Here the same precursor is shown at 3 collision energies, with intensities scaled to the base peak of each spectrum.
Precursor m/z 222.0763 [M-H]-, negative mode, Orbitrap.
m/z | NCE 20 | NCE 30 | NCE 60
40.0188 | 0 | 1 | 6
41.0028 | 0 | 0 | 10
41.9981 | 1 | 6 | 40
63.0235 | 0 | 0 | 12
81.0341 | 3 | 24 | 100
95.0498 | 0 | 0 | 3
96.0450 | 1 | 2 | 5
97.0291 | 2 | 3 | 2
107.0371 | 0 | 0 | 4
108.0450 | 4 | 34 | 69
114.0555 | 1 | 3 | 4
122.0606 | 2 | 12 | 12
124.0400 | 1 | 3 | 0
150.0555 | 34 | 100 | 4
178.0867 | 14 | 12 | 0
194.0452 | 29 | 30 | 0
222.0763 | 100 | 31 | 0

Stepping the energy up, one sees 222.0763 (C11H12NO4-) lose its lead to 81.0341 (C5H5O-).
1. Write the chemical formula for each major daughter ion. 194.0452 C9H8NO4-, 178.0867 C10H12NO2-, 150.0555 C8H8NO2-, 122.0606 C7H8NO-, 108.0450 C6H6NO-, 81.0341 C5H5O-, 63.0235 C5H3-, 41.9981 CNO-
2. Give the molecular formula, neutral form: C11H13NO4
3. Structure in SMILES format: Cc1occc1C(=O)NC1(C(=O)O)CCC1
